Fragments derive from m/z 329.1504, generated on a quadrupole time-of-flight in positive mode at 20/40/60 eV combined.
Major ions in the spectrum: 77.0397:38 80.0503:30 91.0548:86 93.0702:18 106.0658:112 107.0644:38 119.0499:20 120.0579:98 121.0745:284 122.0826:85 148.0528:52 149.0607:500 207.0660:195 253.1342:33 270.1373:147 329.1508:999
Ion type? [M+H]+. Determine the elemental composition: C18H20N2O4. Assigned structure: c1c(C(=O)NC(C)c2cccnc2)cc(C)c(OCC(=O)O)c1C. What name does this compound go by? 2-(2,6-dimethyl-4-{[1-(pyridin-3-yl)ethyl]carbamoyl}phenoxy)acetic acid.
